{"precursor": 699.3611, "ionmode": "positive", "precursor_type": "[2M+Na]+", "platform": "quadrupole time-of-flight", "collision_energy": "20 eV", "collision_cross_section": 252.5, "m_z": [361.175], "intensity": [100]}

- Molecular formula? C18H22N6O
- Formula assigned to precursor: C36H44N12NaO2+
- Which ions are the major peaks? 361.175 C18H22N6NaO+
- Unsaturation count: 11
